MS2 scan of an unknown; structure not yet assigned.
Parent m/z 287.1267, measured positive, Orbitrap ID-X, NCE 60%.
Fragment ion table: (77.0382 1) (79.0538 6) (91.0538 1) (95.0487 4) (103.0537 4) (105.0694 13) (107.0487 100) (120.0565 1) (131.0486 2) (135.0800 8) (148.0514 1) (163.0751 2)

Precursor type [M+H]+; M(neutral) = 287.1267 - 1.0073 = 286.1194 Da.
5 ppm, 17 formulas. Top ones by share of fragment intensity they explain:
C11H19N4O3P -0.2 ppm, 100%
C17H18O4 -3.8 ppm, 100%
C15H17F3O2 +4.8 ppm, 100%
Tie-break: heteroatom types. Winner C17H18O4 (-3.8 ppm, RDBE 9); runner-up C15H17F3O2 needs more element kinds.
Assigned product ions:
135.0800 C9H11O+, loss of C8H8O3
107.0487 C7H7O+, loss of C10H12O3; hydroxybenzyl
105.0694 C8H9+, loss of C9H10O4
103.0537 C8H7+, loss of C9H12O4
95.0487 C6H7O+, loss of C11H12O3
79.0538 C6H7+, loss of C11H12O4
The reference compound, COc1cccc(OC)c1C(=O)CCc1ccc(O)cc1, has the formula C17H18O4.
